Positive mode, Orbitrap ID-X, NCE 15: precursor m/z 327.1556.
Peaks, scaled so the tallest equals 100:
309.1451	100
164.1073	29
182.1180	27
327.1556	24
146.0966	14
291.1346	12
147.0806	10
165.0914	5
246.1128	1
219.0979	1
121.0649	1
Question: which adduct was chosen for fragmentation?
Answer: [M+H]+
Question: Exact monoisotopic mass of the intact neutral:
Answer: 326.1478
Question: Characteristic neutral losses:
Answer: H2O (water) to 309.1451
Question: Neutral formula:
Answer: C15H22N2O6
Question: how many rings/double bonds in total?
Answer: 6
Question: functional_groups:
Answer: carboxylic acid, amide, ketone, alcohol, primary amine
Question: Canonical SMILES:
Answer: CC(NC(=O)C(N)CC(O)C(=O)O)C(O)C12CC1CC=CC2=O
